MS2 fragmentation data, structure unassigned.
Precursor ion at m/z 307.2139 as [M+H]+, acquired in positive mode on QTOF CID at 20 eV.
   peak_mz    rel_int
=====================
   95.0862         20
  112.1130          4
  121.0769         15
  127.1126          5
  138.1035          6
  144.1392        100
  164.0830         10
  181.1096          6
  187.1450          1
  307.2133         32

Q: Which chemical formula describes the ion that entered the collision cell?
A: C16H27N4O2+
Q: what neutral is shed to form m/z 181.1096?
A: C8H14O
Q: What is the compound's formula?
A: C16H26N4O2
Q: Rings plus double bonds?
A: 6
Q: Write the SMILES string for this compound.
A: COCC1CCC(NC(=O)NC2CCc3cn[nH]c3C2)CC1
